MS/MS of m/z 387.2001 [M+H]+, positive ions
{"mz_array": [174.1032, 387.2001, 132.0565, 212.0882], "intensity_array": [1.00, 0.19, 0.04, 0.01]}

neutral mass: 386.1918
formula: C21H24F2N4O
groups: tertiary amine; benzene ring; pyridine; piperidine; pyrazole; aryl fluoride
smiles: CC(C)n1ncc2cc(CN3CCC(Oc4ccc(F)cc4F)CC3)cnc21
instrument: Bruker timsTOF Pro 2
collision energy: 20 eV
ccs: 201.5
